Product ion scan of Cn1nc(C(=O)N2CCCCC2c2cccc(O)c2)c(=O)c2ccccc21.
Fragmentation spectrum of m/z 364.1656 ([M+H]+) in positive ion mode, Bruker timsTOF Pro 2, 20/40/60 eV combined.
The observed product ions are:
+++ (> 30 %)	159.056 [C9H7N2O+]	187.051 [C10H7N2O2+]	364.166 [C21H22N3O3+]
++ (5–30 %)	77.039 [C6H5+]	104.050 [C7H6N+]	107.050 [C7H7O+]	133.065 [C9H9O+]	161.096 [C11H13O+]	186.066 [C10H8N3O+]	204.077 [C10H10N3O2+]	346.155 [C21H20N3O2+]
+ (≤ 5 %)	105.070 [C8H9+]	131.061 [C8H7N2+]	132.056	146.073
Ion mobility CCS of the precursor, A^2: 184.7
